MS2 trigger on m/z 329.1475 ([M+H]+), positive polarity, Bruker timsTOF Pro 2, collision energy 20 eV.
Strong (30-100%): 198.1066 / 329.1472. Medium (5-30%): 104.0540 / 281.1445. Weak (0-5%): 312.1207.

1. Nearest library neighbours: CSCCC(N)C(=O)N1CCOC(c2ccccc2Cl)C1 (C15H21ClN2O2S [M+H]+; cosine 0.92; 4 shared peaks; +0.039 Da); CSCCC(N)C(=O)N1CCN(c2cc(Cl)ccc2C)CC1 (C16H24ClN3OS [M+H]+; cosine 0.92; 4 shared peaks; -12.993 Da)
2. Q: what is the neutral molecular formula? C14H24N4OS2
3. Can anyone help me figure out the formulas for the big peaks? 281.1445 C13H21N4OS+; 198.1066 C9H16N3S+; 104.0540 C4H10NS+
4. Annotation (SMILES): CSCCC(N)C(=O)N1CCN(c2nc(C)c(C)s2)CC1
